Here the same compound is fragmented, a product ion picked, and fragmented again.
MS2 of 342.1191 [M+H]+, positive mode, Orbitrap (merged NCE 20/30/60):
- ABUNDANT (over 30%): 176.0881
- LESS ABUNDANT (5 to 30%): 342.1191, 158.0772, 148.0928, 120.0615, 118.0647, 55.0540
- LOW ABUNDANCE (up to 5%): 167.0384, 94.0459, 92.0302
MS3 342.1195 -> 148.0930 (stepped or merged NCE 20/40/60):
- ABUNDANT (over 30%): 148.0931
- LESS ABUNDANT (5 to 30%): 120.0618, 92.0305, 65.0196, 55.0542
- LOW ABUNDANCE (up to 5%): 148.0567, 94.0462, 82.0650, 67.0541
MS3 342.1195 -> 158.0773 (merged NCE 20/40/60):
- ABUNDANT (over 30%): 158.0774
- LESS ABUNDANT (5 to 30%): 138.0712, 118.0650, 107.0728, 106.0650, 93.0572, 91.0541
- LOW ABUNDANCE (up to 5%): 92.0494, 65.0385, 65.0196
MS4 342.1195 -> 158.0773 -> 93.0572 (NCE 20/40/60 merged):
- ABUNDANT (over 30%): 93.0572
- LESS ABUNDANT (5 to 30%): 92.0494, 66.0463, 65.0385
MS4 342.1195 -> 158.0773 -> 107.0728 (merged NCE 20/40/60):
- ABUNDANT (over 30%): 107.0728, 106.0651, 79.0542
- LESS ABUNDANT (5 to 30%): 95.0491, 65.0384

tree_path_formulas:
C14H18F2N5OS+ -(C7H6N4OS)-> C7H12F2N+
C14H18F2N5OS+ -(C6H8N4OS)-> C8H10F2N+ -(C2H3F2)-> C6H7N+
C14H18F2N5OS+ -(C6H8N4OS)-> C8H10F2N+ -(CHF2)-> C7H9N+
formula: C14H17F2N5OS
smiles: O=C(Nc1cn[nH]c1-c1nccs1)C1CCN(CC(F)F)CC1
